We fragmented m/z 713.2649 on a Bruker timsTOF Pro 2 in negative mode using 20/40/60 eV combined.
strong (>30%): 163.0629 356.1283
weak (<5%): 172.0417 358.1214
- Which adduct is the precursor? [2M-H]-
- Give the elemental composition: C18H20ClN5O
- Elucidated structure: O=C(NCc1nc(C2CC2)n[nH]1)N1CC=C(c2cccc(Cl)c2)CC1
- Substance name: 4-(3-chlorophenyl)-N-[(3-cyclopropyl-1H-1,2,4-triazol-5-yl)methyl]-1,2,3,6-tetrahydropyridine-1-carboxamide
